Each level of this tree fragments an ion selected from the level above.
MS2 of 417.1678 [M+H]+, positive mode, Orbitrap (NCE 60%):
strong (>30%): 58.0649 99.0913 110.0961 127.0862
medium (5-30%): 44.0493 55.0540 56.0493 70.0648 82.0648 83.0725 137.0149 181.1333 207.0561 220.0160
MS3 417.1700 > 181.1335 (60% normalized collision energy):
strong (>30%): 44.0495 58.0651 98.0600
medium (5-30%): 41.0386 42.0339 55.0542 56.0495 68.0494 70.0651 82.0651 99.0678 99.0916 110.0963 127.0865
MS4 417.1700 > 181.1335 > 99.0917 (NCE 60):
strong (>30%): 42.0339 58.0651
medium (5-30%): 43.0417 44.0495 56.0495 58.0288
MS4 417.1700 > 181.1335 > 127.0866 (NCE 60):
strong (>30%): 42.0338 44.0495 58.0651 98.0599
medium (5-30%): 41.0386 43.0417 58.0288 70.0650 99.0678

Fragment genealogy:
C21H26ClN4O3+ -(C11H9ClN2O2)-> C10H17N2O+ -(C5H6O)-> C5H11N2+
C21H26ClN4O3+ -(C11H9ClN2O2)-> C10H17N2O+ -(C4H6)-> C6H11N2O+
{"formula": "C21H25ClN4O3", "smiles": "CN1CCC(N2CCC(NC(=O)Cc3coc(-c4ccc(Cl)cc4)n3)CC2)C1=O"}
